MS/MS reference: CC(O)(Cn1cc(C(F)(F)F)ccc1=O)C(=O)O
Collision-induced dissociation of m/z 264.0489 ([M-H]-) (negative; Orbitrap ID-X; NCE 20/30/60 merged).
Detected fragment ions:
74.0032, 3% "C5N-"
114.9998, 9%
140.0150, 3%
142.0107, 16% "C6H2F2NO-"
162.0168, 100% "C6H3F3NO-"
264.0481, 10% "C10H9F3NO4-"
